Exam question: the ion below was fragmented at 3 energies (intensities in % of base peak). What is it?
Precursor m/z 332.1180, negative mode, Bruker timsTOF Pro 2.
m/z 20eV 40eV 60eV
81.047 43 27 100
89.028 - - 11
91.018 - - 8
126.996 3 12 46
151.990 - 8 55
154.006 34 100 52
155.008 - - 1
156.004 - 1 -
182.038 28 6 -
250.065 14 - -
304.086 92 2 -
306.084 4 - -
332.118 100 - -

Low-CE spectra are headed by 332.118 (C17H19ClN3O2-); high-CE spectra are headed by 81.047 (C4H5N2-).
Adduct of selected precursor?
[M-H]-
Neutral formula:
C17H20ClN3O2
Q: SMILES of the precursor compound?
Cc1nccn1CCCC(=O)NC1CCOc2c(Cl)cccc21
